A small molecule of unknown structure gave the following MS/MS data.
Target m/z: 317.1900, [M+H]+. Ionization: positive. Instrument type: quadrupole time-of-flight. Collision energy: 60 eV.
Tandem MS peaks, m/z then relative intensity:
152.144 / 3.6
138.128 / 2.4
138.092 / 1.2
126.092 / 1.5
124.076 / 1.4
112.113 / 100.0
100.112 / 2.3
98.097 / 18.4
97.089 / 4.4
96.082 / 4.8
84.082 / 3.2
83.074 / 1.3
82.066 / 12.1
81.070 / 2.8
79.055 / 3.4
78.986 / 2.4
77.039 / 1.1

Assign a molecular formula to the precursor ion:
C15H29N2O3S+
Looking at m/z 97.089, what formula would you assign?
C6H11N+
Notable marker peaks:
84.082 = tetrahydropyridinium (piperidine type)
What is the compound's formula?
C15H28N2O3S
Calc. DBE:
3
Suggested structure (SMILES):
CS(=O)(=O)CC(=O)N1CCCC(CN2CCCCCC2)C1
